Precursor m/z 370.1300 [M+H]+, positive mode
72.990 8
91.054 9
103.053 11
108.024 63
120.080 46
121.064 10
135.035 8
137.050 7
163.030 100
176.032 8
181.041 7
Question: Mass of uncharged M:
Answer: 369.1237
Question: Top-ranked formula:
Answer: C18H16FN5O3
Question: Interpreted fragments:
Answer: 121.064 C8H9O+, 120.080 C8H10N+, 108.024 C6H3FN+, 103.053 C8H7+, 91.054 C7H7+
Question: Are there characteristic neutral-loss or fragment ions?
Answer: 120.080 = phenylalanine immonium; 91.054 = benzyl/tropylium
Question: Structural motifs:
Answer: ester, amide, methoxy, benzene ring, aryl fluoride
Question: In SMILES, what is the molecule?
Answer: COC(=O)C(Cc1ccccc1)NC(=O)c1cc(F)ccc1-n1cnnn1
Question: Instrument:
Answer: Orbitrap ID-X
Question: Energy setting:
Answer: 60% (normalized)
